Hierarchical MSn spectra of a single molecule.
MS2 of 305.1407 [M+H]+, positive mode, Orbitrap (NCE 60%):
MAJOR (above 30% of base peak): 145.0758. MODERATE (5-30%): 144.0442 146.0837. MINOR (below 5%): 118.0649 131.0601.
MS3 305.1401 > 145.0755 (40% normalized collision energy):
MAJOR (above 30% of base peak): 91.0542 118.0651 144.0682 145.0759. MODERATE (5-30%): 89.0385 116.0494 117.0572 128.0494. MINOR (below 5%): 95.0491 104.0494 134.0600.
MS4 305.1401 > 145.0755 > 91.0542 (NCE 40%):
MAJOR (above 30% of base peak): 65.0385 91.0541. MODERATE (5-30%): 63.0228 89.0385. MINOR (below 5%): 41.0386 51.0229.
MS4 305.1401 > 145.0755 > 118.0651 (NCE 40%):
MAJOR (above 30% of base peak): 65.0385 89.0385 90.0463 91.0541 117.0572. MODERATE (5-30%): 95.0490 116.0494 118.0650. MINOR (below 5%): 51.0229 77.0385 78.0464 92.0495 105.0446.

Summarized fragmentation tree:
C18H17N4O+ -(C9H8N2O)-> C9H9N2+ -(C2H2N2)-> C7H7+
C18H17N4O+ -(C9H8N2O)-> C9H9N2+ -(CHN)-> C8H8N+
Q: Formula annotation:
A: C18H16N4O
Q: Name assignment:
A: N-[(1-METHYL-1H-1,3-BENZODIAZOL-5-YL)METHYL]-1H-INDOLE-6-CARBOXAMIDE
Q: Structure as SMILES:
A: Cn1cnc2cc(CNC(=O)c3ccc4cc[nH]c4c3)ccc21
